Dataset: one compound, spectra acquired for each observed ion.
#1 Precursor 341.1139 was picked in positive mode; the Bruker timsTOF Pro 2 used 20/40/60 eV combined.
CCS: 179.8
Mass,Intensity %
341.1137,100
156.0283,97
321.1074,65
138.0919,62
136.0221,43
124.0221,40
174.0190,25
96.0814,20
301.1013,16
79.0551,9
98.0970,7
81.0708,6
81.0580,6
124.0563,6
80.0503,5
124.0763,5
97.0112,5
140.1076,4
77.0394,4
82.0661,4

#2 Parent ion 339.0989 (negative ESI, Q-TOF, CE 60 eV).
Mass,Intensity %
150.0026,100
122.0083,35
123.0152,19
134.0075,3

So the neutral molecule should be 340.1066 from 341.1139 as [M+H]+; 340.1062 from 339.0989 as [M-H]-.
Formula: C16H18F2N2O2S
Fragments: from the [M-H]- precursor, 123.0152 C6H5NS-
Smiles: CCC(C(=O)Nc1ccc(SC(F)F)cc1)c1c(C)noc1C
